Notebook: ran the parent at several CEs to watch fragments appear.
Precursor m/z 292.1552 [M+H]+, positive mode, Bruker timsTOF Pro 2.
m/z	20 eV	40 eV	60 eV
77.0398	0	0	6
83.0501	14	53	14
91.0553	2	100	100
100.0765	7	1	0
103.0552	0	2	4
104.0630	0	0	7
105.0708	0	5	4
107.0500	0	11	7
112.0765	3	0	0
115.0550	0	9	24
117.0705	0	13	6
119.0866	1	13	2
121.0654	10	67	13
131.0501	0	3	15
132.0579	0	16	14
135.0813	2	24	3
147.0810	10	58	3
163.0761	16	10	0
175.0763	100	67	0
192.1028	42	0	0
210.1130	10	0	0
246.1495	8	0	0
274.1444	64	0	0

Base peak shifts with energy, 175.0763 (C11H11O2+) first, then 91.0553 (C7H7+) at the top of the ramp.
Fragments: 274.1444 C16H20NO3+; 192.1028 C11H14NO2+; 175.0763 C11H11O2+; 163.0761 C10H11O2+; 147.0810 C10H11O+; 135.0813 C9H11O+; 132.0579 C9H8O+; 131.0501 C9H7O+
Formula: C16H21NO4
Smiles: COc1ccccc1CC(CNC(=O)C1CC1C)C(=O)O
